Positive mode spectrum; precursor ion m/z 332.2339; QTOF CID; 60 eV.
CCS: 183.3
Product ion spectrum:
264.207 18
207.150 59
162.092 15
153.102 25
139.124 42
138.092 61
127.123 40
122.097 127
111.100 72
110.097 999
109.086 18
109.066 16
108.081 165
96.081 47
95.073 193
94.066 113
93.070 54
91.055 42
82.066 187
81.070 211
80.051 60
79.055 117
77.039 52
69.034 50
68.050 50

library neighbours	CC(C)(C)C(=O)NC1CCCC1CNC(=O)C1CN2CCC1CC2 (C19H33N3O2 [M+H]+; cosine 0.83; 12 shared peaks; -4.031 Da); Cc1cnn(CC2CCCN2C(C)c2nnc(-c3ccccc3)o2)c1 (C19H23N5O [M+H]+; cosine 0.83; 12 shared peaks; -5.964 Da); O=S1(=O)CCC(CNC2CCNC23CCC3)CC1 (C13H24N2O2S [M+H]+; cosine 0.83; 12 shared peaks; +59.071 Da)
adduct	[M+H]+
formula	C19H29N3O2
fragments	110.097 C7H12N+, 95.073 C6H9N+, 81.070 C6H9+
smiles	C=CCC(=O)NC1CCC2CN(C(=O)C3CN4CCC3CC4)CC21
